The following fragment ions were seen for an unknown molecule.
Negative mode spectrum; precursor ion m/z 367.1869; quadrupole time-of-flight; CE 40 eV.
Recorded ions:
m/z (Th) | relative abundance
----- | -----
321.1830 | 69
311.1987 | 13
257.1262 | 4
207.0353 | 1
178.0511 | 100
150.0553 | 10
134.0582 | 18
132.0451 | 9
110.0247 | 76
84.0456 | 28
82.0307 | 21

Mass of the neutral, [M+HCOO]- basis: 367.1869 - 44.9982 = 322.1887 Da
Searched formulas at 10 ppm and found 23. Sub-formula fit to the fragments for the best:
C17H26N2O4 -1.7 ppm, 100%
C18H22N6 -5.9 ppm, 100%
C13H22N8O2 +6.6 ppm, 100%
C15H23FN6O -9.4 ppm, 100%
Fragment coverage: C17H26N2O4 equals C18H22N6. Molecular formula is C17H26N2O4 (-1.7 ppm, RDBE 6).
Fragment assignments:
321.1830 C17H25N2O4-, loss of formic acid from the adduct (CH2O2)
311.1987 C16H27N2O4-, loss of C2O2
178.0511 C9H8NO3-, loss of C9H19NO3
150.0553 C8H8NO2-, loss of C10H19NO4
110.0247 C5H4NO2-, loss of C13H23NO4
84.0456 C4H6NO-, loss of C14H21NO5
82.0307 C4H4NO-, loss of C14H23NO5
Each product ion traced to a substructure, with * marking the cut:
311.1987 *C(NC(=O)CCCNC(=O)c1ccco1)C(C)(C)C(*)OCC
178.0511 *C(=O)CCCNC(=O)c1ccco1
150.0553 *CCCNC(=O)c1ccco1
110.0247 *NC(=O)c1ccco1
Identified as O=C(NCCCC(=O)NC1CC(OCC)C1(C)C)c1ccco1 (molecular formula C17H26N2O4).
